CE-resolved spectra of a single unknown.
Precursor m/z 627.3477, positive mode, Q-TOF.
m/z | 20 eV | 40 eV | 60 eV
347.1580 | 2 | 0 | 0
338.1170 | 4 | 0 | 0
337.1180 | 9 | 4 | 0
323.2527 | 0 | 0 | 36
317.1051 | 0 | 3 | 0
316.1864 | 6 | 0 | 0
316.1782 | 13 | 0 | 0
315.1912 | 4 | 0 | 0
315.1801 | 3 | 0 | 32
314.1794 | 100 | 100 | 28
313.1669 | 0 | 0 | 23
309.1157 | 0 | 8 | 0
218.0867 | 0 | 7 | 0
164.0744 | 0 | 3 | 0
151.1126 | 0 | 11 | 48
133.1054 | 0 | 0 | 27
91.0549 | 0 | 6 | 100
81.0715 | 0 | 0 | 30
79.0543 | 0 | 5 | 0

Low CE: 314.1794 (C16H28NO3S+) most intense. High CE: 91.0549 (C7H7+) most intense.
Q: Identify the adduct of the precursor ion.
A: [2M+H]+
Q: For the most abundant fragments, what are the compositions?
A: 314.1794 C16H28NO3S+; 151.1126 C10H15O+; 91.0549 C7H7+; 81.0715 C6H9+
Q: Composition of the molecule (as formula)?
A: C16H27NO3S
Q: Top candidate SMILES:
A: O=C(NCC1CCCCS1(=O)=O)C1CC1C1CCCCC1
Q: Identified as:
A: 2-cyclohexyl-N-[(1,1-dioxo-1lambda6-thian-2-yl)methyl]cyclopropane-1-carboxamide
